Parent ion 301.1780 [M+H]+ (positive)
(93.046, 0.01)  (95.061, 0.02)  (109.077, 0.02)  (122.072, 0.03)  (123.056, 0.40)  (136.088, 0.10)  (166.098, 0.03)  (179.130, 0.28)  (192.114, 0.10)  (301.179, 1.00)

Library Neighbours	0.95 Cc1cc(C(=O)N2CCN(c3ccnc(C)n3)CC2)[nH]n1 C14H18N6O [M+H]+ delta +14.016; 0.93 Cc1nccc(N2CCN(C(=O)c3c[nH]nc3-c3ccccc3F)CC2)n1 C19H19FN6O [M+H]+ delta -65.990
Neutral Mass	300.1699
Formula	C15H20N6O
Precursor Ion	C15H21N6O+
Smiles	CCc1cc(C(=O)N2CCN(c3ccnc(C)n3)CC2)[nH]n1
Instrument	Bruker timsTOF Pro 2
Collision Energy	stepped 20/40/60 eV
Ccs	178.9
